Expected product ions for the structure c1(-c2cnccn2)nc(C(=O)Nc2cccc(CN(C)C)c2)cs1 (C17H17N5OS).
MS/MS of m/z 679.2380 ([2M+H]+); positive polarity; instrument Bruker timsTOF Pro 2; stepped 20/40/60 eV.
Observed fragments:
strong (>30%): 295.0651 340.1236
weak (<5%): 122.0976 124.1123 146.0707 296.0598
